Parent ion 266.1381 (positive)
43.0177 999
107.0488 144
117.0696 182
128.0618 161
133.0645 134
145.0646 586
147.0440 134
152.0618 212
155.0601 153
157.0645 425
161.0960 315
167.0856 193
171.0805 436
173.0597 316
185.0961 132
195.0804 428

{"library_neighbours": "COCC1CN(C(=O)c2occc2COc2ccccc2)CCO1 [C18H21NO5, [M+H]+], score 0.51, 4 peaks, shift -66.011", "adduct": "[M+NH4]+", "formula": "C14H16O4", "precursor_ion": "C14H20NO4+", "rdbe": "7", "smiles": "CC(=O)CCCC1Cc2cccc(O)c2C(=O)O1", "name": "3-(4-Oxopentyl)-8-hydroxy-3,4-dihydro-1H-2-benzopyran-1-one", "main_family": "Trichocomaceae", "instrument": "Orbitrap ID-X", "collision_energy": "NCE 60%"}
